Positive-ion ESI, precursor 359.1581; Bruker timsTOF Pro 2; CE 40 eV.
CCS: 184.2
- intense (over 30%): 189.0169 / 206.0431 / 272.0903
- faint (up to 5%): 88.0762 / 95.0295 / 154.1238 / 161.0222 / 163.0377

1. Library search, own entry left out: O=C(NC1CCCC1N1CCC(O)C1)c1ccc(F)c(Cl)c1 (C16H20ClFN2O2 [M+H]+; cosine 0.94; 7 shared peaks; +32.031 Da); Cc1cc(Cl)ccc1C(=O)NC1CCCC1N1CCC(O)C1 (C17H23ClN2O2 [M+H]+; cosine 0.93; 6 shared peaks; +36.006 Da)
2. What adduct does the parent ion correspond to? [M+H]+
3. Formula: C17H21F3N2O3
4. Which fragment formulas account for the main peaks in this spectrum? 272.0903 C13H13F3NO2+; 206.0431 C8H7F3NO2+; 189.0169 C8H4F3O2+
5. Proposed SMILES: O=C(NC1CCCC1N1CCC(O)C1)c1cccc(OC(F)(F)F)c1
